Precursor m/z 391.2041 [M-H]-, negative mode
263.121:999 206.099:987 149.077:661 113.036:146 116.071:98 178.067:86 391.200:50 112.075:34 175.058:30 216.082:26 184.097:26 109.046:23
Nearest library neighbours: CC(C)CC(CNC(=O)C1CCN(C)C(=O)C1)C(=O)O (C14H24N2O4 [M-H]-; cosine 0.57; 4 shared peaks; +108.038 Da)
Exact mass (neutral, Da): 392.2111
Candidate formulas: C12H31F2N6O4P (+0.3 ppm), C21H29FN2O4 (+0.6 ppm), C15H31F3N2O6 (-5.2 ppm); 64 CHNOPSFCl formulas within 10 ppm
Based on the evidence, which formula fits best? C21H29FN2O4
Give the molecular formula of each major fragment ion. 178.067 C10H9FNO-; 149.077 C10H10F-; 116.071 C5H10NO2-; 112.075 C6H10NO-
In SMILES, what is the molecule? CC(C)C(O)C(=O)NCC1(O)CCN(C(=O)C2(c3ccc(F)cc3)CCC2)C1
Instrument: Bruker timsTOF Pro 2
Collision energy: 40 eV
CCS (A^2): 199.2
